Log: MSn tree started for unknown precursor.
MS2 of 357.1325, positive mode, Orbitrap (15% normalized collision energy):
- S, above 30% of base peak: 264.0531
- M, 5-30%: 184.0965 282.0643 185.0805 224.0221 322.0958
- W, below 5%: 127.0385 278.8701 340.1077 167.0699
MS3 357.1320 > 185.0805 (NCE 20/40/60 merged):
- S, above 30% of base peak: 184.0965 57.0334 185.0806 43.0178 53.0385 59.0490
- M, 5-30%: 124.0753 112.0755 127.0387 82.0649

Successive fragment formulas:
C12H25N2O8S+ -(C3H12N2O4S)-> C9H13O4+
- What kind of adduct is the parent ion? [M+NH4]+
- Which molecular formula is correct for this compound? C12H21NO8S
- Can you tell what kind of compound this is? Dioxolopyrans
- Name: topiramate
- Can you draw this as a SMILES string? CC1(C)OC2COC3(COS(N)(=O)=O)OC(C)(C)OC3C2O1
